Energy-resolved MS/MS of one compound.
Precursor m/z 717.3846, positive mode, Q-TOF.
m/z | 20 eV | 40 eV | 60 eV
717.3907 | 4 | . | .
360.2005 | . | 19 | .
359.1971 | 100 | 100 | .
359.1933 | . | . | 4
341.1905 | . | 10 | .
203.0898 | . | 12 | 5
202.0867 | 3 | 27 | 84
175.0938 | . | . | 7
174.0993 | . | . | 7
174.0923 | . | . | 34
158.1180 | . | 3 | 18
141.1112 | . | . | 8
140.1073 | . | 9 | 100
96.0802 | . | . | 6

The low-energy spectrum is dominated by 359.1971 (C20H27N2O4+), the high-energy spectrum by 140.1073 (C8H14NO+).
Q: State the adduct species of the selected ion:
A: [2M+H]+
Q: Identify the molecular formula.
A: C20H26N2O4
Q: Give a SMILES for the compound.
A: C(C(=O)N1CCCC(CCC(=O)O)C1)c1ccc(N2CCCC2=O)cc1
